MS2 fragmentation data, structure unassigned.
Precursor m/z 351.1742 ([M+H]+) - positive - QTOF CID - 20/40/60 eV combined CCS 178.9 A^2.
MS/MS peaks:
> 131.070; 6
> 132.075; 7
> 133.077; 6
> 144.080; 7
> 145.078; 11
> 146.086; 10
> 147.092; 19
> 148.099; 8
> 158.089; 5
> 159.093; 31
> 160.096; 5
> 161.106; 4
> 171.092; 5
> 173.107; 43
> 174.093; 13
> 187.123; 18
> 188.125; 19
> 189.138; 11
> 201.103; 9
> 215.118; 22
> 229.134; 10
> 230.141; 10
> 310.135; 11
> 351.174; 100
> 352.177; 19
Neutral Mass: 350.1664
Formula: C18H26N2O3S
Rdbe: 7
Smiles: Cc1cccc2c1N(C1CC1)CCN2C(=O)CS(=O)(=O)CC(C)C
